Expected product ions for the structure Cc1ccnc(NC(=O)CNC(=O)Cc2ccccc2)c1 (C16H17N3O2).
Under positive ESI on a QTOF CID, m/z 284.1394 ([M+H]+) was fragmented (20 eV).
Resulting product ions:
质荷比 相对强度
91.054 3
109.076 100
120.081 6
148.076 10
149.072 9
166.098 11
176.071 7
266.129 26
284.140 24
